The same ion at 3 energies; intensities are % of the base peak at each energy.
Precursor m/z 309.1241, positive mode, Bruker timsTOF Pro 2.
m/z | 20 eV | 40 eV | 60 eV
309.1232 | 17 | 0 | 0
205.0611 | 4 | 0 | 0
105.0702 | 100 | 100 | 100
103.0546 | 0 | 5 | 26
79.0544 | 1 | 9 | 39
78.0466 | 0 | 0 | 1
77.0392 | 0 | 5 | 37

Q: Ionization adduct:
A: [M+H-H2O]+
Q: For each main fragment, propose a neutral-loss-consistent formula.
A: 105.0702 C8H9+; 103.0546 C8H7+; 79.0544 C6H7+; 77.0392 C6H5+
Q: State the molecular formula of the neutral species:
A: C18H18N2O4
Q: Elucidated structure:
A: Cc1ccc(Cn2cccc(NC(=O)C3CC3C(=O)O)c2=O)cc1
